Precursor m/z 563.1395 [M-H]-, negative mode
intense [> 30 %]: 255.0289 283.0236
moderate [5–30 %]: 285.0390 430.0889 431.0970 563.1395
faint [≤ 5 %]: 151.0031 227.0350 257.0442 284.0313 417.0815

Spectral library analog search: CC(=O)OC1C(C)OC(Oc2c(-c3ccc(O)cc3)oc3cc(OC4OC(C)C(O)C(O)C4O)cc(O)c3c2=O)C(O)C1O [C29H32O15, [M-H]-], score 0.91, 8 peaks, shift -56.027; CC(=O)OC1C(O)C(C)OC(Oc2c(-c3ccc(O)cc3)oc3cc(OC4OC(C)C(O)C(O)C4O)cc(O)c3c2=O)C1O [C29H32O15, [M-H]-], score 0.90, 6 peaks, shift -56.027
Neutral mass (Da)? 564.1479
Formulas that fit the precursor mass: C24H24N10O3S2 (-1.2 ppm), C31H22ClFN6O2 (-1.6 ppm), C26H28O14 (-2.0 ppm); 381 CHNOPSFCl formulas within 5 ppm
Deduce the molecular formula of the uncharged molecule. C26H28O14
What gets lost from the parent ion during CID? C5H8O4 (an anhydropentose) to 431.0970
Which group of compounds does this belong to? Flavonoids / Flavonoid glycosides
Natural-product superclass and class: Shikimates and Phenylpropanoids / Flavonoids
Structure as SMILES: CC1OC(Oc2cc(O)c3c(=O)c(OC4OCC(O)C(O)C4O)c(-c4ccc(O)cc4)oc3c2)C(O)C(O)C1O
Compound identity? Kaenpferol 3-xyloside 7-rhamnoside
Instrument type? Orbitrap ID-X
CE: stepped or merged NCE 20/30/60
